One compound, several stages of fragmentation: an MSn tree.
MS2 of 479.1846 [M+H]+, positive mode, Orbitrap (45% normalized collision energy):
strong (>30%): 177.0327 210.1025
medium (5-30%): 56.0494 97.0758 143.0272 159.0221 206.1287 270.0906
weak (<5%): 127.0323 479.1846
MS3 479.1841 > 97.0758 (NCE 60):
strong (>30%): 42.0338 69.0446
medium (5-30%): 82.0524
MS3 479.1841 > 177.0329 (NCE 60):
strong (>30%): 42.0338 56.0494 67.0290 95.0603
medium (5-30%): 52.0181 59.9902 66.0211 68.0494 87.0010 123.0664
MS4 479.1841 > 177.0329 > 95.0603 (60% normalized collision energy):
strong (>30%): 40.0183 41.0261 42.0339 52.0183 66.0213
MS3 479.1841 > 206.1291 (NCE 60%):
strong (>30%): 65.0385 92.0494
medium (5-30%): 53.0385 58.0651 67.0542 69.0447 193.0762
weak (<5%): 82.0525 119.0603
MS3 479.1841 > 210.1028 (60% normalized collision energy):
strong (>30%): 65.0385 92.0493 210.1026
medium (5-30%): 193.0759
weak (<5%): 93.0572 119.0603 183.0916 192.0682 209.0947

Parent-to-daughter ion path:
C24H27N6O3S+ -(C19H18N4O3S)-> C5H9N2+
C24H27N6O3S+ -(C11H15N3O3S)-> C13H12N3+
Q: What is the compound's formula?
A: C24H26N6O3S
Q: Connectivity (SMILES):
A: CCn1cnc(S(=O)(=O)N2CCCC(C(=O)Nc3ccc(-c4nc5ccccc5[nH]4)cc3)C2)c1
Q: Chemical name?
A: N-[4-(1H-1,3-BENZODIAZOL-2-YL)PHENYL]-1-[(1-ETHYL-1H-IMIDAZOL-4-YL)SULFONYL]PIPERIDINE-3-CARBOXAMIDE
